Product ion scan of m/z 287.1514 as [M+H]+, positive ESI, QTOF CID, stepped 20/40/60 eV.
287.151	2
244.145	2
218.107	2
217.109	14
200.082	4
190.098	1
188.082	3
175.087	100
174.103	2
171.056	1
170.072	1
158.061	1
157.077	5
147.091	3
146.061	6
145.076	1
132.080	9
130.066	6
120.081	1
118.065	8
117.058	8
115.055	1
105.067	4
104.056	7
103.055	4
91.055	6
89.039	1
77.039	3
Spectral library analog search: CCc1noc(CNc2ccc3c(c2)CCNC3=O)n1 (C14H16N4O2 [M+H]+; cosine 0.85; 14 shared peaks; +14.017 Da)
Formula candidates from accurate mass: C9H20F2N4O4 (-4.0 ppm), C15H18N4O2 (+4.0 ppm), C12H22N4O2S (-7.8 ppm), C12H24F2O3S (+9.4 ppm), C12H19F5N2 (-9.5 ppm); 23 CHNOPSFCl formulas within 10 ppm
Based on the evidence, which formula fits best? C15H18N4O2
Identify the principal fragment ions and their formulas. 217.109 C11H13N4O+, 175.087 C10H11N2O+, 132.080 C9H10N+
Diagnostic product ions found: 91.055 = benzyl/tropylium
Substructures: lactam, aniline nitrogen, benzene ring
Resolved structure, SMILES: CC(C)c1nc(CNc2ccc3c(c2)C(=O)NCC3)no1
